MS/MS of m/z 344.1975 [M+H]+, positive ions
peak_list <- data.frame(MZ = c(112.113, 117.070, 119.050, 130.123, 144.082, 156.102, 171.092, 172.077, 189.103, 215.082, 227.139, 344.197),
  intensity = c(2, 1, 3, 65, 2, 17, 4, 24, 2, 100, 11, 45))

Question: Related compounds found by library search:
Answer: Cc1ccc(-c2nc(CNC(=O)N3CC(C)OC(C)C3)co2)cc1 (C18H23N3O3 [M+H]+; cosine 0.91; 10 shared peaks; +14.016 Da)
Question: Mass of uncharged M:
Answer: 343.1896
Question: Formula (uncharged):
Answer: C19H25N3O3
Question: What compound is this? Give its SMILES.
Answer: N(Cc1coc(-c2ccc(C)cc2)n1)C(=O)N1CCC(C)(CO)CC1
Question: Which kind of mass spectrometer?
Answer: Bruker timsTOF Pro 2
Question: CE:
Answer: 20 eV
Question: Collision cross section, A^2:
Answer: 188.9
